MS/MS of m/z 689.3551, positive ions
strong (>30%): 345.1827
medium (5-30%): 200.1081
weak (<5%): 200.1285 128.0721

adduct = [2M+H]+
neutral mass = 344.1736
formula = C19H24N2O4
precursor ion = C38H49N4O8+
fragments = 345.1827 C19H25N2O4+, 200.1081 C13H14NO+, 128.0721 C6H10NO2+
smiles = CC(C)Cn1cc(C(=O)N2CCOC(CC(=O)O)C2)c2ccccc21
instrument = Bruker timsTOF Pro 2
collision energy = 40 eV
ccs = 251.7
